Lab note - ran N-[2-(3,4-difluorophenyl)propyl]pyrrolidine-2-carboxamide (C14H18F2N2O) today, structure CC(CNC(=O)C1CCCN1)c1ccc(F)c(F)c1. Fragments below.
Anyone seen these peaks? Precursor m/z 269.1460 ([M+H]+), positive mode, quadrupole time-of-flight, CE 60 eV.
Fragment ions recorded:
68.050|5.1
70.065|100.0
127.036|17.9
